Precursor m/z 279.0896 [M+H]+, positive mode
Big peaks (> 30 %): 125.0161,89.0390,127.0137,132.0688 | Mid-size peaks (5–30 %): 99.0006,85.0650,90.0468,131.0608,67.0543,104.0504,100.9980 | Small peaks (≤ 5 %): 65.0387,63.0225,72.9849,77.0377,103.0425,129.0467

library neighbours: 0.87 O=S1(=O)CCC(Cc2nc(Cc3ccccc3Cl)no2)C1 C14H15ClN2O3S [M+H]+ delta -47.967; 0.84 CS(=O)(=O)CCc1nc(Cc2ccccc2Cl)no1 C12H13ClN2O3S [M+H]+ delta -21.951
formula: C14H15ClN2O2
rdbe: 8
groups: benzene ring, aryl chloride
name: 3-[(4-chlorophenyl)methyl]-5-(5-methyloxolan-2-yl)-1,2,4-oxadiazole
smiles: CC1CCC(c2nc(Cc3ccc(Cl)cc3)no2)O1
instrument: Bruker timsTOF Pro 2
collision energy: 60 eV
ccs: 160.0
